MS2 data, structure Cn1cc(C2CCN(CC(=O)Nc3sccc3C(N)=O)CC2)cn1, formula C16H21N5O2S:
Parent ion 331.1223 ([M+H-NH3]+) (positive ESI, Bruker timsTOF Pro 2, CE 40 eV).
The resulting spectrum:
70.065/144 = C4H8N+
91.055/38
94.064/58 = C6H8N+
95.058/75
104.052/34
107.061/113 = C6H7N2+
109.066/21 = C7H9O+
121.073/23
135.092/1000 = C8H11N2+
136.089/24 = C7H10N3+
163.032/24 = C8H7N2S+
164.088/56
176.117/59 = C10H14N3+
178.135/449 = C10H16N3+
